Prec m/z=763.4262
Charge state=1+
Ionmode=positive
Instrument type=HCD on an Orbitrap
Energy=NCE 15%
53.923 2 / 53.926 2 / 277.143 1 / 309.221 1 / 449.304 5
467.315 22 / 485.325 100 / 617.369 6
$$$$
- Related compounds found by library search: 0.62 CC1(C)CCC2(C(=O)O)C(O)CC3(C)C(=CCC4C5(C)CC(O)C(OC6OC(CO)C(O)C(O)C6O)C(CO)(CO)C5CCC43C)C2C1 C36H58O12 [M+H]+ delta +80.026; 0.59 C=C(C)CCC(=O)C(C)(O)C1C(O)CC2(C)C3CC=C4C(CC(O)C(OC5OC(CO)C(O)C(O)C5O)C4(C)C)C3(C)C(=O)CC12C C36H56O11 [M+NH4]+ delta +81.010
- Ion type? [M+H]+
- Which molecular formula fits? C41H62O13
- Name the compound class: Lipids and lipid-like molecules > Steroids and steroid derivatives
- What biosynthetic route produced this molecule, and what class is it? Terpenoids / Triterpenoids
- Which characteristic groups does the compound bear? ketone; alcohol; glycoside; steroid-type tetracycle
- Annotation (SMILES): CC(C)C1=CC(=O)C(C)(C2C(O)CC3(C)C4CC=C5C(CCC(OC6OCC(O)C(O)C6OC6OC(C)C(O)C(O)C6O)C5(C)C)C4(C)C(=O)CC23C)O1
- What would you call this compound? Picfeltarraenin IA
- What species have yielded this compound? Picria felterrae
